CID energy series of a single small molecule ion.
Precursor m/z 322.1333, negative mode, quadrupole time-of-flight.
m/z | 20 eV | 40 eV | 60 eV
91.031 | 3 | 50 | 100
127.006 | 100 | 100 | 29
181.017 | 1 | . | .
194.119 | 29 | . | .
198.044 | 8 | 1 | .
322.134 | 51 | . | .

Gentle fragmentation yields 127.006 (C5H4ClN2-) as the main ion, while stronger fragmentation makes 91.031 (C5H3N2-) the main ion.
- Which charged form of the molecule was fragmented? [M-H]-
- Which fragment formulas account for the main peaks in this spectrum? 194.119 C11H16NO2-, 127.006 C5H4ClN2-, 91.031 C5H3N2-
- Which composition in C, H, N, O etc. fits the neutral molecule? C16H22ClN3O2
- What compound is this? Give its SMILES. CC(NC(=O)CC1CCCCC1)C(=O)Nc1ncccc1Cl
